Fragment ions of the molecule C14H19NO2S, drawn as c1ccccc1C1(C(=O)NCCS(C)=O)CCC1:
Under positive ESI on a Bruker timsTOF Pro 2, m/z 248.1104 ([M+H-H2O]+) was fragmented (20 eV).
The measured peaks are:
S, 30-100%:
131.0864
M, 5-30%:
132.0939	103.0578
W, 0-5%:
117.0720	103.0544
CCS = 154.6
